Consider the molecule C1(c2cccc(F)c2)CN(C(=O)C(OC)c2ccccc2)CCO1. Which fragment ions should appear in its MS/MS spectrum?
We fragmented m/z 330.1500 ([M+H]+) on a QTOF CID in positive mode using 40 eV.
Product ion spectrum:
tall (above 30% of base peak) at m/z 91.055 [C7H7+],105.070 [C8H9+],132.081,164.088 [C10H11FN+],270.129 [C17H17FNO+].
medium (5-30%) at m/z 103.055,109.045 [C7H6F+],123.061 [C8H8F+].
